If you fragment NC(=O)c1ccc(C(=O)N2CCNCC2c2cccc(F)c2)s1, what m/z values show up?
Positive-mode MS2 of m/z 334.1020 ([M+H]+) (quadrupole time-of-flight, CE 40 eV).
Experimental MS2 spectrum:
strong (>30%): 197.039 153.996 98.060
medium (5-30%): 213.139 170.096 110.991
weak (<5%): 317.074 199.034 155.994
